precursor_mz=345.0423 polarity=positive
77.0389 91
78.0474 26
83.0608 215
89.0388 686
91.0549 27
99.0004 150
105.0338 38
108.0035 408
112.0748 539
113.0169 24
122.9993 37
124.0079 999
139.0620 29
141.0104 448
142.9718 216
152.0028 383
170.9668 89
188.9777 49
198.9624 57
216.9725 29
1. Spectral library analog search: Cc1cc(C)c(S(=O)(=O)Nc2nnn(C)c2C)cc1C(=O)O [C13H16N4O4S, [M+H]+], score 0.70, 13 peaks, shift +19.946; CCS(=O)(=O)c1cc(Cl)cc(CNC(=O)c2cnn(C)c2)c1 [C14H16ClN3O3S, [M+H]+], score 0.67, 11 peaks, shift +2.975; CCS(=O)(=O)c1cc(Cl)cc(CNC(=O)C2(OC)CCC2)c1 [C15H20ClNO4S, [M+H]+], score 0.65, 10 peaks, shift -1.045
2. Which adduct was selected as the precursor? [M+H]+
3. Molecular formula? C12H13ClN4O4S
4. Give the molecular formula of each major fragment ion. 142.9718 C6H4ClS+; 141.0104 C7H6ClO+; 89.0388 C7H5+
5. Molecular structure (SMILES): Cc1c(Cl)cc(S(=O)(=O)Nc2nnn(C)c2C)cc1C(=O)O
6. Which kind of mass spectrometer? Bruker timsTOF Pro 2
7. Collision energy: 60 eV
8. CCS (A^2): 173.3
